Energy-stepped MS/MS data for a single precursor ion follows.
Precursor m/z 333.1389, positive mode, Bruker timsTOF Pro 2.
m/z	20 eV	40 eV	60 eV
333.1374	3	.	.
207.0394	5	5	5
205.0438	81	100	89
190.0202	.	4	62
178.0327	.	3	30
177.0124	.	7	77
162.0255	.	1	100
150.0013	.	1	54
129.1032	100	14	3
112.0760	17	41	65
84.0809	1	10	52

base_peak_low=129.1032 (C6H13N2O+); base_peak_high=162.0255 (C8H6N2S+)
Ion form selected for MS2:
[M+H]+
Q: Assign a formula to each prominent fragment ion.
205.0438 C10H9N2OS+; 190.0202 C9H6N2OS+; 177.0124 C8H5N2OS+; 162.0255 C8H6N2S+; 129.1032 C6H13N2O+; 112.0760 C6H10NO+; 84.0809 C5H10N+
Assigned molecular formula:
C16H20N4O2S
SMILES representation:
CCc1ccc2nc(NC(=O)N3CCC(C(N)=O)CC3)sc2c1
